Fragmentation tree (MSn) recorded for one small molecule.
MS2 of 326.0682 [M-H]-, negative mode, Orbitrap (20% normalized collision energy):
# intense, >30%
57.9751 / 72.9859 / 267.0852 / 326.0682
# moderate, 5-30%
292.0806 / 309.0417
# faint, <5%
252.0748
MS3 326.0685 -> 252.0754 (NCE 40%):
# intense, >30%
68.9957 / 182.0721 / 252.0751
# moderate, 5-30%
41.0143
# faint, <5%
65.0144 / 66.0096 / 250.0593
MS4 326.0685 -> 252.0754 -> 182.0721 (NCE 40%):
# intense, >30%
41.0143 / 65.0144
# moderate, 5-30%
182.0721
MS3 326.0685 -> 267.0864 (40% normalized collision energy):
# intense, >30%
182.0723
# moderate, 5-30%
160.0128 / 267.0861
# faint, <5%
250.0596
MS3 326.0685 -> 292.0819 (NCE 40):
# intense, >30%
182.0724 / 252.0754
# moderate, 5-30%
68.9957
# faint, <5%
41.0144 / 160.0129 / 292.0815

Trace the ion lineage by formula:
C13H11F3N5S- -(CH2N2S)-> C12H9F3N3- -(CHF3)-> C11H8N3-
C13H11F3N5S- -(CHNS)-> C12H10F3N4-
C13H11F3N5S- -(H2S)-> C13H9F3N5-
Formula: C13H12F3N5S
Smiles: Cc1cccc(-c2cc(C(F)(F)F)nc(NNC(N)=S)n2)c1
